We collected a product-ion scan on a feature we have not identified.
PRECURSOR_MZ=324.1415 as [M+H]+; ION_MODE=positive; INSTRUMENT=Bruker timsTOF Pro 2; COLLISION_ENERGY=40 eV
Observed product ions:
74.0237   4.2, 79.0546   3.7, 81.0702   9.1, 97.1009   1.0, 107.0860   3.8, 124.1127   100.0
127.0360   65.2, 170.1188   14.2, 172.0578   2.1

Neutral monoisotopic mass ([M+H]+): 324.1415 - 1.0073 = 323.1342 Da
Taking C17H19F2NO3 from the 37 candidates at 10 ppm (+2.9 ppm error, RDBE 8).
Explained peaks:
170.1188 C9H16NO2+, loss of C8H4F2O
127.0360 C7H5F2+, loss of C10H15NO3
124.1127 C8H14N+, loss of C9H6F2O3
107.0860 C8H11+, loss of C9H9F2NO3
81.0702 C6H9+, loss of C11H11F2NO3
79.0546 C6H7+, loss of C11H13F2NO3
74.0237 C2H4NO2+, loss of C15H16F2O
Substructures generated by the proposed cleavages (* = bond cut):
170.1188 *N1C(C(=O)O)CC2CCCCC21
127.0360 *Cc1cccc(F)c1F
124.1127 *C1CC2CCCCC2N1*
81.0702 *C1CCCCC1*
Candidate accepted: O=C(O)C1CC2CCCCC2N1C(=O)Cc1cccc(F)c1F, C17H19F2NO3.
